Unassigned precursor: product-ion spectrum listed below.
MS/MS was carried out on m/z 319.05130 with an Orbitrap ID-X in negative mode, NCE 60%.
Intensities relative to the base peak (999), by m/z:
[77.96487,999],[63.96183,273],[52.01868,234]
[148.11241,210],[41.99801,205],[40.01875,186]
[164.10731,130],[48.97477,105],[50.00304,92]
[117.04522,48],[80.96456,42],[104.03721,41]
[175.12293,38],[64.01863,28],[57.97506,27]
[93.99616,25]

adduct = [M-H]-
diagnostic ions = 41.99801 = cyanate
formula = C12H17ClN2O4S
smiles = O=S(N)(=O)c1cc(C(=O)N2CCCC(CC)C2)c(Cl)o1
